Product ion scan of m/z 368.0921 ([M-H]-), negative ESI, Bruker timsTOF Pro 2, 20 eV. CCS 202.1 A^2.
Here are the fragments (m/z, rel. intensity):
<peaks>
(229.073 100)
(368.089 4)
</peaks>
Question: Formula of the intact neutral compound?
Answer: C18H16ClN5O2
Question: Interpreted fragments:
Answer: 229.073 C11H9N4O2-
Question: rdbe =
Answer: 13
Question: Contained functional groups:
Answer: amide, lactam, benzene ring, pyridine, pyrazole, aryl chloride
Question: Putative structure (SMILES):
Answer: Cc1n[nH]c2ncc(NC(=O)C3CC(=O)N(c4ccccc4Cl)C3)cc12
Question: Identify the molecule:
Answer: 1-(2-chlorophenyl)-N-{3-methyl-1H-pyrazolo[3,4-b]pyridin-5-yl}-5-oxopyrrolidine-3-carboxamide
